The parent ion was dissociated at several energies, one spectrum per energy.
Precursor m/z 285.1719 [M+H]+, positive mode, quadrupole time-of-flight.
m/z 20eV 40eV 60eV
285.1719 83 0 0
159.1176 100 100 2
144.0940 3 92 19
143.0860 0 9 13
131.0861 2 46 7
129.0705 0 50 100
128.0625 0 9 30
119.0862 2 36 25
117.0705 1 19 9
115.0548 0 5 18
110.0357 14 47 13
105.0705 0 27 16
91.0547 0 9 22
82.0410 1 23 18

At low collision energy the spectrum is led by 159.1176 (C12H15+); at high energy, 129.0705 (C10H9+) takes over.
Interpreted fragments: 159.1176 C12H15+, 144.0940 C11H12+, 143.0860 C11H11+, 131.0861 C10H11+, 129.0705 C10H9+, 128.0625 C10H8+, 119.0862 C9H11+, 117.0705 C9H9+
What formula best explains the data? C16H20N4O
Proposed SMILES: Cc1ccc(C2CCCN2C(=O)Cc2nc[nH]n2)cc1C
